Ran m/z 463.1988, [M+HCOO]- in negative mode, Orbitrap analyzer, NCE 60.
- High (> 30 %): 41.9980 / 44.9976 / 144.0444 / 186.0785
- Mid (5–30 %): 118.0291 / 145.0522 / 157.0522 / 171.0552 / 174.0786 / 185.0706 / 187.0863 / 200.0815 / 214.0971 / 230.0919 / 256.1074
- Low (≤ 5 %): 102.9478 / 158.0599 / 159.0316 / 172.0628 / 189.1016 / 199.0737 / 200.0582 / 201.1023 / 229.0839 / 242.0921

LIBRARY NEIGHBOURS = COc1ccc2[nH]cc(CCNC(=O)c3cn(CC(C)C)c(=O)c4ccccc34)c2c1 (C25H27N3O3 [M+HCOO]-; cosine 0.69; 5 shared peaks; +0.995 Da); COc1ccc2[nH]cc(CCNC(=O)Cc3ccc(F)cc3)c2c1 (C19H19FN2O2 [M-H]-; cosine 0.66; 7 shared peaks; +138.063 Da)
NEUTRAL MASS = 418.2005
CANDIDATE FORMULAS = C24H26N4O3 (+0.3 ppm), C20H35Cl2F3O (-2.7 ppm), C11H31ClN10O3S (+3.9 ppm), C18H36F2O4S2 (-4.1 ppm); 62 CHNOPSFCl formulas within 5 ppm
FORMULA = C24H26N4O3
FRAGMENTS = 41.9980 CNO-
CLASS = Organoheterocyclic compounds > Azoles > Pyrazoles
GROUPS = amide; methoxy; benzene ring; indole; pyrazole
SMILES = COc1ccc(-c2n[nH]c(C)c2CC(=O)NCCc2c[nH]c3ccc(OC)cc23)cc1
